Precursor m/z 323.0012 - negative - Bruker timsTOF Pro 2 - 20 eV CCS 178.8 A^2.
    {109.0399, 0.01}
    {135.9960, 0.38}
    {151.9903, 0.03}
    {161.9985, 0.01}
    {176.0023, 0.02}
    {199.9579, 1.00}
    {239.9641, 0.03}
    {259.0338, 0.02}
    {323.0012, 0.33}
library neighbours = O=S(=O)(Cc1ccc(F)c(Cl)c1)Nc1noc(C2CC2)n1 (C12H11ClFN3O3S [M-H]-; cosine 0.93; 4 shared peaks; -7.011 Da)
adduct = [M-H]-
formula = C12H9ClN4O3S
fragments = 199.9579 C7H3ClNO2S-; 135.9960 C7H3ClN-
groups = nitrile, sulfonamide, benzene ring, aryl chloride
smiles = N#Cc1ccc(S(=O)(=O)Nc2noc(C3CC3)n2)c(Cl)c1
